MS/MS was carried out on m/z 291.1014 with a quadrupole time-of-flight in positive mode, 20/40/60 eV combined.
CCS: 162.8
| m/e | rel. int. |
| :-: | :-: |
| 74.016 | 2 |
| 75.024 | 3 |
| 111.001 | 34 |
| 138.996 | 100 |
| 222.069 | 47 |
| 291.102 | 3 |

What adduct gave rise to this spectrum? [M+H]+
exact_mass_neutral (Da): 290.0934
Label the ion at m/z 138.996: C7H4ClO+
Determine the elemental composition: C14H15ClN4O
functional_groups: amide, benzene ring, piperidine, aryl chloride
Canonical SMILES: O=C(c1ccccc1Cl)N1CCCC(n2ccnn2)C1
Which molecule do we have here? 1-(2-chlorobenzoyl)-3-(1H-1,2,3-triazol-1-yl)piperidine
